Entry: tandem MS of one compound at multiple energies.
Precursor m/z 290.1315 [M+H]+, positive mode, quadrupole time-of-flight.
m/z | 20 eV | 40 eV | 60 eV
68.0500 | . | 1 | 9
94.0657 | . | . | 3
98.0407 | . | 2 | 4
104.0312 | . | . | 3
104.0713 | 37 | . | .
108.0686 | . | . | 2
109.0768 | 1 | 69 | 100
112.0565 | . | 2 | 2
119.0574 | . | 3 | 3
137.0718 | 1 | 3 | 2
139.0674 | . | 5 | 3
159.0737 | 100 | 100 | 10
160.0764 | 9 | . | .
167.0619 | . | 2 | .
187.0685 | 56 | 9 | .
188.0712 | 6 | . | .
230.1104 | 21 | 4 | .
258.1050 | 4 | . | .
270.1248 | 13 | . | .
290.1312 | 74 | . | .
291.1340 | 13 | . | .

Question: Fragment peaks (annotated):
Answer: 270.1248 C12H17FN3O3+, 230.1104 C10H14F2N3O+, 187.0685 C8H9F2N2O+, 159.0737 C7H9F2N2+, 104.0713 C4H10NO2+
Question: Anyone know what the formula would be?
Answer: C12H17F2N3O3
Question: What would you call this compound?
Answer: methyl (2S)-2-{2-[1-(difluoromethyl)-3,5-dimethyl-1H-pyrazol-4-yl]acetamido}propanoate
Question: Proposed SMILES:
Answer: COC(=O)C(C)NC(=O)Cc1c(C)nn(C(F)F)c1C
